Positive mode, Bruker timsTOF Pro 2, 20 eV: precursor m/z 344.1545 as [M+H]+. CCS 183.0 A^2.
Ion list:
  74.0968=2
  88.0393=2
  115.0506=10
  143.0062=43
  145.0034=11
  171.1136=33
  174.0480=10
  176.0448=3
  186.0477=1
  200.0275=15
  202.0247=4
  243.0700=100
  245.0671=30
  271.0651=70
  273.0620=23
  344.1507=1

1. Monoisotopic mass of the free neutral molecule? 343.1463
2. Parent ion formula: C16H24ClFN3O2+
3. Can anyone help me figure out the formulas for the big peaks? 271.0651 C12H13ClFN2O2+; 243.0700 C11H13ClFN2O+; 200.0275 C9H8ClFNO+; 174.0480 C8H10ClFN+; 171.1136 C8H15N2O2+; 143.0062 C7H5ClF+; 115.0506 C4H7N2O2+
4. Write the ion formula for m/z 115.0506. C4H7N2O2+
5. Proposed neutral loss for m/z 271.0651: C4H11N
6. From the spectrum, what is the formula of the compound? C16H23ClFN3O2
7. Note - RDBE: 6
8. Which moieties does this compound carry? amide, urea, benzene ring, aryl fluoride, aryl chloride
9. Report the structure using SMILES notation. CCC(C)NC(=O)C(C)NC(=O)N(C)Cc1ccc(Cl)c(F)c1
